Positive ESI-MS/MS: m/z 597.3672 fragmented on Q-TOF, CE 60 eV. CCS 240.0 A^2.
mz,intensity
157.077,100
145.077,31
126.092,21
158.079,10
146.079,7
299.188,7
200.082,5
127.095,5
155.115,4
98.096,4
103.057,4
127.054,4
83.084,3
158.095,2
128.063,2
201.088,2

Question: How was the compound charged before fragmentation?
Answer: [2M+H]+
Question: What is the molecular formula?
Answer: C17H22N4O
Question: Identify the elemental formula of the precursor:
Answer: C34H45N8O2+
Question: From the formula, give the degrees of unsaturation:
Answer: 9
Question: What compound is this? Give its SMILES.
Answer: c1cc(CNC(=O)N2CCC(CC)C2)ccc1-n1cccn1
